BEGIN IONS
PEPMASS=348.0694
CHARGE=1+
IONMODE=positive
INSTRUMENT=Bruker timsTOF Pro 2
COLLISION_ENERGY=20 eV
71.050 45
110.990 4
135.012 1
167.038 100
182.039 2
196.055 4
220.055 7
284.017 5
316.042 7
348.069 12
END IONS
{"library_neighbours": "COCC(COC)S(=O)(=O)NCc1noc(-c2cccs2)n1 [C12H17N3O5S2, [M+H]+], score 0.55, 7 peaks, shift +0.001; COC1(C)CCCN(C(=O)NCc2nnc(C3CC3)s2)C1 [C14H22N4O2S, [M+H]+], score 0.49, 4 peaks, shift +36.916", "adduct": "[M+H]+", "candidate_formulas": "C8H13F4N7S2 (+3.2 ppm), C12H17N3O5S2 (+3.3 ppm), C21H6FN5 (+4.0 ppm), C17H15Cl2N3O (+8.4 ppm); 102 CHNOPSFCl formulas within 10 ppm", "formula": "C12H17N3O5S2", "neutral_losses": "CH4O (methanol) to 316.042", "groups": "methoxy; sulfonamide; thiophene", "smiles": "COCC(CS(=O)(=O)NCc1noc(-c2cccs2)n1)OC"}
